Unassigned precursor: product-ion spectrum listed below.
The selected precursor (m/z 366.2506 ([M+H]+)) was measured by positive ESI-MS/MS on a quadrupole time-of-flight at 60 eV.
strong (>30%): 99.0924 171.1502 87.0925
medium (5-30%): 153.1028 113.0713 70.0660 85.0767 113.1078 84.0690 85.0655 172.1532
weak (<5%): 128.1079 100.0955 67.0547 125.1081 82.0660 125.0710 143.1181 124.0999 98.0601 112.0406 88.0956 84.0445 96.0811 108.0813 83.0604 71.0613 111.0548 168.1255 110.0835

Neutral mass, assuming [M+H]+: 366.2506 - 1.0073 = 365.2433 Da.
Of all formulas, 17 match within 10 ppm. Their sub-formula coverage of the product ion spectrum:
C18H31N5O3 +1.7 ppm, 97%
C12H32N9O2P +4.6 ppm, 97%
C16H28FN9 -5.1 ppm, 96%
C23H31N3O -9.3 ppm, 96%
Coverage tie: C18H31N5O3 and C12H32N9O2P. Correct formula C18H31N5O3, mass error +1.7 ppm, RDBE 6.
Going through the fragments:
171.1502 C9H19N2O+, loss of C9H13N3O2
153.1028 C8H13N2O+, loss of C10H19N3O2
113.0713 C5H9N2O+, loss of C13H23N3O2
99.0924 C5H11N2+, loss of C13H21N3O3
87.0925 C4H11N2+, loss of C14H21N3O3
Observed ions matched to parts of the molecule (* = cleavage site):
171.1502 *N1CCN(C2CCOCC2)CC1
153.1028 *CCCc1nc(C(C)C)no1
113.0713 *c1nc(C(C)C)no1
87.0925 *N1CCN(*)CC1
Answer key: 4-(oxan-4-yl)-N-{3-[3-(propan-2-yl)-1,2,4-oxadiazol-5-yl]propyl}piperazine-1-carboxamide (C18H31N5O3); SMILES CC(C)c1noc(CCCNC(=O)N2CCN(C3CCOCC3)CC2)n1
